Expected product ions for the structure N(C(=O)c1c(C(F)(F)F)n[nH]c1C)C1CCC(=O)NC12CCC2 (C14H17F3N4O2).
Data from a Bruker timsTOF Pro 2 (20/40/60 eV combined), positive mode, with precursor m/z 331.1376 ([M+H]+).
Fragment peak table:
strong (>30%): 138.0918 [C8H12NO+] 155.1183 [C8H15N2O+] 177.0275 [C6H4F3N2O+] 331.1377 [C14H18F3N4O2+]
medium (5-30%): 82.0651 [C5H8N+] 94.0657 95.0858 [C7H11+] 96.0815 [C6H10N+] 101.0198 110.0603 [C6H8NO+] 110.0967 [C7H12N+] 157.0212 [C6H3F2N2O+]
